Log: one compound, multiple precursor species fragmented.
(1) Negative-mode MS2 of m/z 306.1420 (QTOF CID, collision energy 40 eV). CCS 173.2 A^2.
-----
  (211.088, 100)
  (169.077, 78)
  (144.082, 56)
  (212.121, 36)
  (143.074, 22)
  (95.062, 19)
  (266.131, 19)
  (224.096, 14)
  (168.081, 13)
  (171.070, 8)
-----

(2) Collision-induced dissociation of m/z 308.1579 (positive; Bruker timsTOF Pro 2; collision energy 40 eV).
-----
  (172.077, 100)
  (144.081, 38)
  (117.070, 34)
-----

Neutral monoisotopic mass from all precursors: 307.1493 from 306.1420 as [M-H]-, 307.1506 from 308.1579 as [M+H]+.
- Which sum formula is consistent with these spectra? C16H19F2N3O
- What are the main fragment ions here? from the [M-H]- precursor, 266.131 C16H16N3O-; 211.088 C13H11N2O-; 169.077 C11H9N2-; 143.074 C10H9N-; 95.062 C5H7N2-
- Identity: 2-[2-(difluoromethyl)piperazine-1-carbonyl]-4,6-dimethyl-1H-indole
- Give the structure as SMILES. Cc1cc(C)c2cc(C(=O)N3CCNCC3C(F)F)[nH]c2c1
